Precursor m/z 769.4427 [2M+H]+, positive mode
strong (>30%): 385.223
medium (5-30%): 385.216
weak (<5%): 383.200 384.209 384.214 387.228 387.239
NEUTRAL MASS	384.2161
FORMULA	C21H28N4O3
INSTRUMENT	Bruker timsTOF Pro 2
COLLISION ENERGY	40 eV
CCS	285.9
